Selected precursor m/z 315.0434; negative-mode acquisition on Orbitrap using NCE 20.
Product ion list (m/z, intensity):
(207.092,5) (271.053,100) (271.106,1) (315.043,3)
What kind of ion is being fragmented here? [M-H]-. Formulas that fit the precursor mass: C17H13ClO4 (+1.4 ppm), C13H14FO6P (-1.7 ppm), C11H5F5N6 (+3.5 ppm), C15H12N2O4S (-3.5 ppm); 39 CHNOPSFCl formulas within 5 ppm. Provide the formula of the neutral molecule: C15H12N2O4S. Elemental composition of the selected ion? C15H11N2O4S-. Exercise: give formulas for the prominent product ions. 271.053 C14H11N2O2S-; 207.092 C14H11N2-. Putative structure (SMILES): CN(C1=NS(=O)(=O)c2ccccc21)c1ccccc1C(=O)O.
